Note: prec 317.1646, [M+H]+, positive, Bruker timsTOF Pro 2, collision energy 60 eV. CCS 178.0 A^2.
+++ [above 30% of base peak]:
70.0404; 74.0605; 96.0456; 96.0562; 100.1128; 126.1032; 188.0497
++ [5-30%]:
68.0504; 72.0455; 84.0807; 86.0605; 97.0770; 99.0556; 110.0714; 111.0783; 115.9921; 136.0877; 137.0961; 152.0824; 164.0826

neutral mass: 316.1569
formula: C13H24N4O3S
fragments: 188.0497 C6H10N3O2S+, 126.1032 C6H12N3+, 115.9921 C2H2N3OS+, 110.0714 C5H8N3+, 100.1128 C6H14N+, 74.0605 C3H8NO+, 72.0455 C3H6NO+, 70.0404 C2H4N3+
smiles: C(=O)(NCC(C)C)C(C)S(=O)(=O)c1nc(C(C)(C)C)n[nH]1
name: 2-[(3-tert-butyl-1H-1,2,4-triazol-5-yl)sulfonyl]-N-(2-methylpropyl)propanamide
